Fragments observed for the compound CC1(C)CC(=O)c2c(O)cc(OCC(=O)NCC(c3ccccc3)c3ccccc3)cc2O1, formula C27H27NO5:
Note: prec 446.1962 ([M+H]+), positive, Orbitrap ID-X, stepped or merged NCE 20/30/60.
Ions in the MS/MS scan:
446.195[53]
221.081[22]
209.081[14]
181.101[100]
167.085[19]
166.078[29]
153.018[17]
103.054[24]
